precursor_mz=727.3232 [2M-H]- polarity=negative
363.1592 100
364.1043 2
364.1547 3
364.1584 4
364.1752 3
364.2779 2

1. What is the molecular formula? C19H20N6O2
2. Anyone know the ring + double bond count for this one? 13
3. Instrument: Bruker timsTOF Pro 2
4. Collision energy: 20 eV
5. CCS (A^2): 256.1
